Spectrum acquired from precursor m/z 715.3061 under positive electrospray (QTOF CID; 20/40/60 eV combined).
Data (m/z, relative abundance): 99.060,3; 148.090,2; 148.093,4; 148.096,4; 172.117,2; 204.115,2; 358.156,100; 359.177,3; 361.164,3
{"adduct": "[2M+H]+", "formula": "C16H21F2N3O4", "fragments": "148.093 C7H12F2N+", "smiles": "NC(=O)c1ccc(C(=O)NCC2(O)CN(CC3CCC(F)(F)C3)C2)o1"}
